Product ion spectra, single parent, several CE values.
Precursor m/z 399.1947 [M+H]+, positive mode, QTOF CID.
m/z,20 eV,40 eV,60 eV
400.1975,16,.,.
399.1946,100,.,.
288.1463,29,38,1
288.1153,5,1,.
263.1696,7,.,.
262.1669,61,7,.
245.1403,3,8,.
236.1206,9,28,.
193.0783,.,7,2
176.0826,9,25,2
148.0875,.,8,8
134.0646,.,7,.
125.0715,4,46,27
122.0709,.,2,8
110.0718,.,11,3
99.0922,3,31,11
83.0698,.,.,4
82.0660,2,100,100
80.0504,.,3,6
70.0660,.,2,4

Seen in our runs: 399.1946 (C20H24FN6O2+) tops the low-energy scan, 82.0660 (C5H8N+) tops the high-energy scan.
Fragments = 288.1463 C14H18N5O2+; 236.1206 C12H15FN3O+; 110.0718 C5H8N3+; 99.0922 C5H11N2+; 82.0660 C5H8N+
Formula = C20H23FN6O2
Smiles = Cc1c(-c2cc(CN3CCC(NC(=O)Nc4ccc(F)cc4)C3)on2)cnn1C
Name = 3-(1-{[3-(1,5-dimethyl-1H-pyrazol-4-yl)-1,2-oxazol-5-yl]methyl}pyrrolidin-3-yl)-1-(4-fluorophenyl)urea
